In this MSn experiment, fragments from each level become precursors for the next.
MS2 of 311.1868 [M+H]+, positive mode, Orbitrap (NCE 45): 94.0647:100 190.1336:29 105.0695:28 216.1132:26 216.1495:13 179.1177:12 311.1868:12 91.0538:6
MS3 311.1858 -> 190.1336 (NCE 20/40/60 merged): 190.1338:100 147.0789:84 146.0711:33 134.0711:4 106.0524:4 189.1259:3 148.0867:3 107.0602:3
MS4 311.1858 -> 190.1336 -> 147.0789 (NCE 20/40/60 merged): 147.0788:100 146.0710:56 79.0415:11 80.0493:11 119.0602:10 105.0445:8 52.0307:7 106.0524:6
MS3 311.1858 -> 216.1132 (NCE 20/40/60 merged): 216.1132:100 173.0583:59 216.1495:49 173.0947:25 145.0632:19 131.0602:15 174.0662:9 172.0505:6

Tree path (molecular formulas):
C18H23N4O+ -(C7H7NO)-> C11H16N3+ -(C3H7)-> C8H9N3+
C18H23N4O+ -(C6H9N)-> C12H14N3O+
formula: C18H22N4O
smiles: CC(C)Cc1nc2ccc(NC(=O)C(C)n3cccc3)cc2[nH]1
